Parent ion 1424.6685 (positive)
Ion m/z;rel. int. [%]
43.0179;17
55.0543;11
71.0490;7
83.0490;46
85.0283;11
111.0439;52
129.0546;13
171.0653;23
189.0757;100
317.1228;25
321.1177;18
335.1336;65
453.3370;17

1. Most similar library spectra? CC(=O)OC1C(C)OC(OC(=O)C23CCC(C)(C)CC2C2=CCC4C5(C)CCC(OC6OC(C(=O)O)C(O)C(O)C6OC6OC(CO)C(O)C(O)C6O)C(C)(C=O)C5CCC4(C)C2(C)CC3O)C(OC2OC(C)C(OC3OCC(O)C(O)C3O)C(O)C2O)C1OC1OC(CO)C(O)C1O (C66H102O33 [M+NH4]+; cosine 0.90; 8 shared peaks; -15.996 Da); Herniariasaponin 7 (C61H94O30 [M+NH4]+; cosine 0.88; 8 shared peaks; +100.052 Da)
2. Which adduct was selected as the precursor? [M+NH4]+
3. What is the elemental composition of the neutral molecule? C66H102O32
4. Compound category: Lipids and lipid-like molecules > Prenol lipids > Terpene glycosides
5. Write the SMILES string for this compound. OC1C(CO)OC(OC2C(OC3CCC4(C)C(CCC5(C)C4CC=C4C6CC(C)(C)CCC6(C(=O)OC6OC(C)C(OC(C)=O)C(OC7OC(CO)C(O)C7O)C6OC6OC(C)C(OC7OCC(O)C(O)C7O)C(O)C6O)CCC45C)C3(C)C=O)OC(C(=O)O)C(O)C2O)C(O)C1O
6. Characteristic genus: Gypsophila
7. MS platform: Orbitrap ID-X, MSn scans merged into one pseudo-MS2
8. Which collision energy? NCE 15/20/40/60 merged
